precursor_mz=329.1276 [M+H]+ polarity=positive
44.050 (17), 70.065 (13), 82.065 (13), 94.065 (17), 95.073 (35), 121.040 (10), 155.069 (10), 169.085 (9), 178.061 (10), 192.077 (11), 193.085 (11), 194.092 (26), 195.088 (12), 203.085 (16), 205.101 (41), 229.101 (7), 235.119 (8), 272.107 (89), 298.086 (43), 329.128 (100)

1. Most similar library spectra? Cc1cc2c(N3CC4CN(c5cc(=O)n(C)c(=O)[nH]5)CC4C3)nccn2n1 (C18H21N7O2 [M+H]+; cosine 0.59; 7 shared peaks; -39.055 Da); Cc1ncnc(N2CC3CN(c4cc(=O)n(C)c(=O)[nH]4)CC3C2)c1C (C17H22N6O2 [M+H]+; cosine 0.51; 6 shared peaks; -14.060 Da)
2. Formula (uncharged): C13H20N4O4S
3. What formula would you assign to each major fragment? 298.086 C12H16N3O4S+; 205.101 C8H17N2O2S+; 95.073 C6H9N+
4. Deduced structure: CCS(=O)(=O)N1CC2CN(c3cc(=O)n(C)c(=O)[nH]3)CC2C1
5. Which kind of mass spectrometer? Orbitrap ID-X
6. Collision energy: NCE 45
